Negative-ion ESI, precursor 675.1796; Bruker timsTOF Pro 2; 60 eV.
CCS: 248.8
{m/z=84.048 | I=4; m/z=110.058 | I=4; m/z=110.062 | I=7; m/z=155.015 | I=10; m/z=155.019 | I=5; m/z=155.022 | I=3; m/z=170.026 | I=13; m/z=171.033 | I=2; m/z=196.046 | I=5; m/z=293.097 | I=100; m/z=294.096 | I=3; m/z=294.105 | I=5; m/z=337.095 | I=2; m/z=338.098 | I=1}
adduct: [2M-H]-
neutral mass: 338.0936
formula: C15H18N2O5S
fragments: 293.097 C14H17N2O3S-, 170.026 C7H8NO2S-, 110.062 C6H8NO-
groups: carboxylic acid; lactam; sulfonamide; benzene ring
smiles: Cc1cc(S(=O)(=O)N2CC(N3CCCC3=O)C2)ccc1C(=O)O
